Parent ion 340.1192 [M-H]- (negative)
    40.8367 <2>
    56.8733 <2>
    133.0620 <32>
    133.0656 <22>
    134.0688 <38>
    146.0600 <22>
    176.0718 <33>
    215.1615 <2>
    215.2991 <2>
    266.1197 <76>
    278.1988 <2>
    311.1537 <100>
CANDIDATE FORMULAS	C19H19NO5 (+0.5 ppm), C14H28ClNO2S2 (+4.3 ppm), C15H23N3O2S2 (+9.7 ppm); 61 CHNOPSFCl formulas within 10 ppm
FORMULA	C19H19NO5
NAME	5-{[(3,4-dihydro-2H-1-benzopyran-3-yl)formamido]methyl}-2-methoxybenzoic acid
SMILES	COc1ccc(CNC(=O)C2COc3ccccc3C2)cc1C(=O)O
INSTRUMENT	Bruker timsTOF Pro 2
COLLISION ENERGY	20 eV
CCS	192.0
